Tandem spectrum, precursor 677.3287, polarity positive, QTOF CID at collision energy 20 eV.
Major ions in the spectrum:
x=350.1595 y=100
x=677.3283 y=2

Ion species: [2M+Na]+. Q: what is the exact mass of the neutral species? 327.1695. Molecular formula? C17H21N5O2.
